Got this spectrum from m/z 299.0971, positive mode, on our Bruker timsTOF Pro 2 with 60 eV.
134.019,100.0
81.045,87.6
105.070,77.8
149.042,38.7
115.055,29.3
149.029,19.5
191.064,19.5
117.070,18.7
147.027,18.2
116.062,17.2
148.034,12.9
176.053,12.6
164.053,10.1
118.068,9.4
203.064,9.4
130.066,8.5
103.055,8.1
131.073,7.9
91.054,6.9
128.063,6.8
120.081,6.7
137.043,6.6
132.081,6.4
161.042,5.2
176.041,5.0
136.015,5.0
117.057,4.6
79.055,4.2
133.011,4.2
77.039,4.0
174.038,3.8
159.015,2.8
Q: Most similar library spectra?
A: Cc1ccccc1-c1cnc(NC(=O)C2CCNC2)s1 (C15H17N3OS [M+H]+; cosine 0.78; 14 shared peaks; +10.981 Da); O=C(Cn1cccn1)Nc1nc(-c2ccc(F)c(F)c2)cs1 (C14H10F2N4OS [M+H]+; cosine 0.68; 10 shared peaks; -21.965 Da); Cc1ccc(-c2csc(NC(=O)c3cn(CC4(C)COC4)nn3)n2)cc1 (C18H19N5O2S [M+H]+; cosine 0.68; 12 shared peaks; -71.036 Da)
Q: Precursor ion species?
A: [M+H]+
Q: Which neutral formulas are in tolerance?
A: C10H18O10 (-0.6 ppm), C12H21ClFO3P (-0.9 ppm), C15H14N4OS (+3.3 ppm), C10H20FN2O3PS (-6.1 ppm), C13H24Cl2OS (-9.0 ppm); 47 CHNOPSFCl formulas within 10 ppm
Q: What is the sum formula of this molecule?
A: C15H14N4OS
Q: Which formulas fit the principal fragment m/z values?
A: 191.064 C10H11N2S+, 176.053 C10H10NS+, 81.045 C4H5N2+
Q: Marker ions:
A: 77.039 = phenyl
Q: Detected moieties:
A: amide, benzene ring, pyrazole, thiazole
Q: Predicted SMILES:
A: Cc1ccc(-c2csc(NC(=O)Cn3cccn3)n2)cc1
Q: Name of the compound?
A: N-[4-(4-methylphenyl)-1,3-thiazol-2-yl]-2-(1H-pyrazol-1-yl)acetamide
